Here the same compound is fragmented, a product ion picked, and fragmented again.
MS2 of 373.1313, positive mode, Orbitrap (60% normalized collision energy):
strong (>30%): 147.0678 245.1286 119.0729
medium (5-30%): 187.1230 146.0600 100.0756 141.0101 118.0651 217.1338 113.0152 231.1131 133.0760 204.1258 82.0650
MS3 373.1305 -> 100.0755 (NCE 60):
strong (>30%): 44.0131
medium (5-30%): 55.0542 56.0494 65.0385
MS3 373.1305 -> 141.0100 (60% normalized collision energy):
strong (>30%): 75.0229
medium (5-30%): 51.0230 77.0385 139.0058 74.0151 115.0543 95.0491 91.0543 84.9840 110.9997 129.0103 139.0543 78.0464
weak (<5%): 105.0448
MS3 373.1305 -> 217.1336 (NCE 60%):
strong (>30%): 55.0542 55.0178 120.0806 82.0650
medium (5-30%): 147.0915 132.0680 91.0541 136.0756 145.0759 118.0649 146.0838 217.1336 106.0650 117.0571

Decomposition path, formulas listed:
C20H22ClN2O3+ -(C15H12ClNO2)-> C5H10NO+
C20H22ClN2O3+ -(C13H16N2O2)-> C7H6ClO+
C20H22ClN2O3+ -(C7H5ClO2)-> C13H17N2O+
- How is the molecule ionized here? [M+H]+
- Molecular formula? C20H21ClN2O3
- Output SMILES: Cc1ccc(NC(=O)COc2ccc(Cl)cc2)cc1N1CCCCC1=O
